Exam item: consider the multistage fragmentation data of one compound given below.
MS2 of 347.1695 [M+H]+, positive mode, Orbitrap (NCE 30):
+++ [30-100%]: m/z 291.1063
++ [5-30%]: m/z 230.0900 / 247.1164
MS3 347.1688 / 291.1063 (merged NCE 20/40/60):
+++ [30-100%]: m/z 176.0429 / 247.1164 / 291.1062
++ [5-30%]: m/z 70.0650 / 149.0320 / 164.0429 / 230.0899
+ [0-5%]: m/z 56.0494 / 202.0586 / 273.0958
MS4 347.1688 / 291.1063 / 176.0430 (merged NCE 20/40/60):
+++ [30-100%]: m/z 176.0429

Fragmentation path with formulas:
C15H22F3N4O2+, minus C4H8 gives C11H14F3N4O2+, minus C5H9NO2 gives C6H5F3N3+
Formula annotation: C15H21F3N4O2
Which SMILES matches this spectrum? CC(C)(C)OC(=O)NC1CCN(c2cc(C(F)(F)F)ncn2)CC1
